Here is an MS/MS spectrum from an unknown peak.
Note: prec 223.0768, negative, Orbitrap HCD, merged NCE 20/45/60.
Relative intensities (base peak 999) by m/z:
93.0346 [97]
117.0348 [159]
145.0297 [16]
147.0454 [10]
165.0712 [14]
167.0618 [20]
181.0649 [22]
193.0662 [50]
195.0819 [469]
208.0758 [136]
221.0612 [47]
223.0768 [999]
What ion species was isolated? [M-H]-
Mass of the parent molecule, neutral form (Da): 224.0837
Deduce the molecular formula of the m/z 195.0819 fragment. C14H11O-
What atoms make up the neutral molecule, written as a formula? C15H12O2
What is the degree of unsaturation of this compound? 10
Functional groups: ketone; phenol; benzene ring
Molecular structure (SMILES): O=C(C=Cc1ccccc1)c1ccccc1O
Molecule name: 2'-Hydroxychalcone
Source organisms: Cryptocarya concinna
